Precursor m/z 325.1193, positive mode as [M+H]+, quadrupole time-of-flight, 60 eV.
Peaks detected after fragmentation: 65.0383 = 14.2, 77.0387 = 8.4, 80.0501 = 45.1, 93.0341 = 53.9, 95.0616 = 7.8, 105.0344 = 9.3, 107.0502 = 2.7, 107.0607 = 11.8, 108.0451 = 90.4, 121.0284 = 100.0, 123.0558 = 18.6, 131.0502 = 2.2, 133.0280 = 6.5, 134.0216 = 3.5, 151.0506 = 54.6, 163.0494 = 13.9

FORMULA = C18H16N2O4
GROUPS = amide, benzene ring
SMILES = O=C(Nc1ccc2oc(=O)[nH]c2c1)c1ccccc1OC1CCC1
